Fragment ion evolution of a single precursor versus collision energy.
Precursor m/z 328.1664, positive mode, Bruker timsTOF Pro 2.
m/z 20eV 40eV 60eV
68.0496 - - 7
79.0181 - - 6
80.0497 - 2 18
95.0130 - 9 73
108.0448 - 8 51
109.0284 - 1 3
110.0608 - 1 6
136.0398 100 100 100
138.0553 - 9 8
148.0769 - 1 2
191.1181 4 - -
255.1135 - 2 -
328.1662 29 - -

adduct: [M+H]+
fragments: 136.0398 C7H6NO2+; 108.0448 C6H6NO+; 80.0497 C5H6N+
formula: C18H21N3O3
smiles: COc1cccc(N2CCN(C(=O)c3ccc(=O)n(C)c3)CC2)c1
